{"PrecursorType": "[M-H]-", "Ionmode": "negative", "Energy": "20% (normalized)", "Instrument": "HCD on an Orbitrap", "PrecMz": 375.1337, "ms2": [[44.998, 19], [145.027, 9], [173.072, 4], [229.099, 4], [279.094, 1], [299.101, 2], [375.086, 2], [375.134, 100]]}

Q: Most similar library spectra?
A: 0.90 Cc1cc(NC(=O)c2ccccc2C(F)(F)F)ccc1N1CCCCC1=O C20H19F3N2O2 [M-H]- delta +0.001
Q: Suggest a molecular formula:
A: C20H19F3N2O2
Q: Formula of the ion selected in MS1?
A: C20H18F3N2O2-
Q: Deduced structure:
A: CCC(=O)N1CCCc2ccc(NC(=O)c3ccccc3C(F)(F)F)cc21
